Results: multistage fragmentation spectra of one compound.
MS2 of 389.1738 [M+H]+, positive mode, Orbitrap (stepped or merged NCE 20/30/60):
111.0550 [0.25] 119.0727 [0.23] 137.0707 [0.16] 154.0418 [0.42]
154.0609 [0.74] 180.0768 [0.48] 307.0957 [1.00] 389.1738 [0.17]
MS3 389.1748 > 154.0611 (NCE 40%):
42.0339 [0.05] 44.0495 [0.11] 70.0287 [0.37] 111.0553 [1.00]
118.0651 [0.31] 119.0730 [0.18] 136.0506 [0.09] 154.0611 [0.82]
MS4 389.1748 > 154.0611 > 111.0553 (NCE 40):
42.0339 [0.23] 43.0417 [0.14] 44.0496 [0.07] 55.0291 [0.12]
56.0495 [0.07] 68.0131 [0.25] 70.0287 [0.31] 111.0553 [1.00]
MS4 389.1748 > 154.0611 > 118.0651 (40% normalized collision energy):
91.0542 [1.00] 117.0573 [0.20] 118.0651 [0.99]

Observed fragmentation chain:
C20H26ClN4O2+ -(C14H18ClN)-> C6H8N3O2+ -(CHNO)-> C5H7N2O+
What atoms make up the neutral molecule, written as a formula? C20H25ClN4O2
What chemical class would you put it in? Diazinanes / Piperazines
Proposed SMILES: C1CN(c2cc(=O)n(C3CCCCC3)c(=O)[nH]2)CCN1c1cccc(Cl)c1
